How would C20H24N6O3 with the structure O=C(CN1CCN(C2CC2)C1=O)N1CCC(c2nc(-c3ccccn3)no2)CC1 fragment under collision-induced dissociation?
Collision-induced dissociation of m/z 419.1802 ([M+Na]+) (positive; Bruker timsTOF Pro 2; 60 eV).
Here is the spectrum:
107.033:6 109.075:7[C6H9N2+] 139.088:100[C7H11N2O+] 142.038:7[C6H5N3Na+] 161.072:5[C9H9N2O+] 168.043:5 224.085:8 300.133:16
Ion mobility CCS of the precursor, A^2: 191.1
